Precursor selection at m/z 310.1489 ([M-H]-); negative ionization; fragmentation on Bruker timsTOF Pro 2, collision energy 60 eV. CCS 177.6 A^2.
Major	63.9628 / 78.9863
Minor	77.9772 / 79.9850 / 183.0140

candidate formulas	C16H25NO3S (+2.1 ppm), C9H19F6N5 (+5.5 ppm), C12H25NO8 (-5.9 ppm), C13H27Cl2N3O (+9.8 ppm); 24 CHNOPSFCl formulas within 10 ppm
formula	C16H25NO3S
smiles	CCCS(=O)(=O)CC(=O)NCC(C)(C)Cc1ccccc1
name	N-(2,2-dimethyl-3-phenylpropyl)-2-(propane-1-sulfonyl)acetamide
